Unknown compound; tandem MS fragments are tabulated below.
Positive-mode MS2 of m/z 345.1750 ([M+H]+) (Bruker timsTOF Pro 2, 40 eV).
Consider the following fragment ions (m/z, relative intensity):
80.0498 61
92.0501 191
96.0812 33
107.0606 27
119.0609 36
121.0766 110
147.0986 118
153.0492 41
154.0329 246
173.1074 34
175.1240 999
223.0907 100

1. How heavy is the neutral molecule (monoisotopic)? 344.1671
2. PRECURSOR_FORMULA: C18H25N4OS+
3. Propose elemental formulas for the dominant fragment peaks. 223.0907 C11H15N2OS+; 175.1240 C11H15N2+; 154.0329 C7H8NOS+; 153.0492 C7H9N2S+; 121.0766 C7H9N2+; 119.0609 C7H7N2+; 92.0501 C6H6N+; 80.0498 C5H6N+
4. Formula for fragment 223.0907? C11H15N2OS+
5. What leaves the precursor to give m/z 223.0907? C7H10N2
6. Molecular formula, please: C18H24N4OS
7. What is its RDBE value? 9
8. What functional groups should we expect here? amide, tertiary amine, pyridine, piperidine, thiazole
9. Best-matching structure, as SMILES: CC(C)c1nc(C(=O)NC2CCN(Cc3ccncc3)CC2)cs1
